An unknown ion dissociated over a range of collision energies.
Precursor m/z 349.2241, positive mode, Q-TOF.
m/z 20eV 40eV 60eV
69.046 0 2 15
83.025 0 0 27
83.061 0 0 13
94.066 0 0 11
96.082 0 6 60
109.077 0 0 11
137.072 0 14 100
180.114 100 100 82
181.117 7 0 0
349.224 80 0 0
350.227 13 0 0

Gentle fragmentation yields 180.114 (C9H14N3O+) as the main ion, while stronger fragmentation makes 137.072 (C7H9N2O+) the main ion.
1. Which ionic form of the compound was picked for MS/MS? [M+H]+
2. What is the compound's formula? C18H28N4O3
3. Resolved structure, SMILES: Cc1noc(C2CCN(CC(=O)N3CCOC4CCCCC43)CC2)n1
